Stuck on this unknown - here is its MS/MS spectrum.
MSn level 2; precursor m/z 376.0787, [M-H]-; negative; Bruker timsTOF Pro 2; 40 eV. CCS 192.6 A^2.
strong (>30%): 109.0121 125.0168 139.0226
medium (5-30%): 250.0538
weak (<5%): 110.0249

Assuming [M-H]-, what neutral mass results? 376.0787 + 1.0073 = 377.0860 Da.
136 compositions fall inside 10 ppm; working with C19H20ClNO3S (+1.9 ppm; RDBE 10).
Observed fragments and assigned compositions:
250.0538 C12H12NO3S-, loss of C7H7Cl
139.0226 C7H7OS-, loss of C12H12ClNO2
125.0168 C7H6Cl-, loss of C12H13NO3S
109.0121 C6H5S-, loss of C13H14ClNO3
Bond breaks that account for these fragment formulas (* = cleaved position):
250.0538 *C1(NC(=O)c2cc3c(s2)CCOC3)CCOC1
139.0226 *c1cc2c(s1)CCOC2
125.0168 *Cc1ccc(Cl)cc1
Conclusion: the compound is O=C(NC1(Cc2ccc(Cl)cc2)CCOC1)c1cc2c(s1)CCOC2, formula C19H20ClNO3S.
Caveat: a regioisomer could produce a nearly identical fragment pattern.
